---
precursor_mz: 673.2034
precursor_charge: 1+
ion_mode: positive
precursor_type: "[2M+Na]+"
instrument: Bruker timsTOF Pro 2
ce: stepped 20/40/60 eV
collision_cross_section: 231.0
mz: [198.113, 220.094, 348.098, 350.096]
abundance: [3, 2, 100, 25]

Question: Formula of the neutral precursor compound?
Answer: C16H20ClNO4
Question: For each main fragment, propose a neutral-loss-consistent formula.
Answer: 198.113 C10H16NO3+
Question: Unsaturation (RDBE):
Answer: 7
Question: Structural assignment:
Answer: O=C(O)C1CCCN(C(=O)CCCOc2ccccc2Cl)C1
Question: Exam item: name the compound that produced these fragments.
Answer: 1-[4-(2-chlorophenoxy)butanoyl]piperidine-3-carboxylic acid
